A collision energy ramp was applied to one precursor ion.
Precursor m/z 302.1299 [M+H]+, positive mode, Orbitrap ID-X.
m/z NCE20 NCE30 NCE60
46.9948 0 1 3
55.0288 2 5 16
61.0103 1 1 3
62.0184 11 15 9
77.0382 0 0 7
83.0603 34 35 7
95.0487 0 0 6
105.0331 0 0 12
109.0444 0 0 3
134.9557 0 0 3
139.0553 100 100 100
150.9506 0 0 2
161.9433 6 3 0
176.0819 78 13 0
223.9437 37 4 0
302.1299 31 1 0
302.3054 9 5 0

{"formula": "C16H16FN3O2", "smiles": "CCc1noc(-c2cccn2Cc2ccc(OC)c(F)c2)n1", "name": "3-ETHYL-5-{1-[(3-FLUORO-4-METHOXYPHENYL)METHYL]-1H-PYRROL-2-YL}-1,2,4-OXADIAZOLE"}
